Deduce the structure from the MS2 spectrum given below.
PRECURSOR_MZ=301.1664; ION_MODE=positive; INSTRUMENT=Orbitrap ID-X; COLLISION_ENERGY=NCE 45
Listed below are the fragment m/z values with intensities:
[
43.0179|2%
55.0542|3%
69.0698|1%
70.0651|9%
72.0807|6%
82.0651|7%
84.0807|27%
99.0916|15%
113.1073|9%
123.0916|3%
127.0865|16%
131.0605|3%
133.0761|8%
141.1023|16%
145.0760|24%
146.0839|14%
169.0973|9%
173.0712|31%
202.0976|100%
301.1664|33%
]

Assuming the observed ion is [M+H]+, M is 301.1664 - 1.0073 = 300.1591 Da.
Within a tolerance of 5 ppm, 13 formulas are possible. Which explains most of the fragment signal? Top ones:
C8H22ClFN8O +0.7 ppm, 67%
C16H20N4O2 +1.7 ppm, 100%
C13H21FN4O3 -2.1 ppm, 48%
C14H25N2O3P -3.9 ppm, 48%
C11H21ClN8 +4.5 ppm, 77%
Fragment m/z 127.0865 (C6H11N2O+) is derivable from C16H20N4O2 only; C11H21ClN8 lacks the atoms for it.
Final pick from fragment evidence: C16H20N4O2, at +1.7 ppm, RDBE 9.
My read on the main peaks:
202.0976 C11H12N3O+, loss of C5H9NO
173.0712 C10H9N2O+, loss of C6H12N2O
145.0760 C9H9N2+, loss of C7H12N2O2
127.0865 C6H11N2O+, loss of C10H10N2O
84.0807 C5H10N+, loss of C11H11N3O2
Candidate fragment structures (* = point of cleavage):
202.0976 *CN(*)C(=O)Cn1c(C)nc2ccccc21
173.0712 *C(=O)Cn1c(C)nc2ccccc21
145.0760 *Cn1c(C)nc2ccccc21
127.0865 *N1CC(=O)NCC1(C)C
Note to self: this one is Cc1nc2ccccc2n1CC(=O)N1CC(=O)NCC1(C)C, C16H20N4O2.
